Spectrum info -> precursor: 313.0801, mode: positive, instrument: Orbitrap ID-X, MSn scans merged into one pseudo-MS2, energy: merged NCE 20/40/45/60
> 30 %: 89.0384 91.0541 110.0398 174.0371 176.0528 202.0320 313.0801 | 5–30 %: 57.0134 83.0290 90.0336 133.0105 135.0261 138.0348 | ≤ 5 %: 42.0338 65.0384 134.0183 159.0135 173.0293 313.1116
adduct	[M+H]+
formula	C17H13FN2OS
fragments	202.0320 C11H8NOS+; 176.0528 C10H10NS+; 174.0371 C10H8NS+; 138.0348 C7H5FNO+; 110.0398 C6H5FN+; 90.0336 C6H4N+; 89.0384 C7H5+
smiles	Cc1nc(-c2ccc(C(=O)Nc3ccccc3F)cc2)cs1
name	N-(2-fluorophenyl)-4-(2-methyl-1,3-thiazol-4-yl)benzamide
